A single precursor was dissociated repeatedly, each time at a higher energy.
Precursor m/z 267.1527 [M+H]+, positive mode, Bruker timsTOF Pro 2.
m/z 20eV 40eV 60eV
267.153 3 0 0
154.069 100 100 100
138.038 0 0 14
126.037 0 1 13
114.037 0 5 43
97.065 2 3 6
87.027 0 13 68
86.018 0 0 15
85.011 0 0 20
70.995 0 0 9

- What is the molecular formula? C14H22N2OS
- Enter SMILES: Cc1nc(C(C)(C)NC(=O)C2CC2(C)C)sc1C
- Which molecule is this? (1S)-N-[2-(4,5-dimethyl-1,3-thiazol-2-yl)propan-2-yl]-2,2-dimethylcyclopropane-1-carboxamide
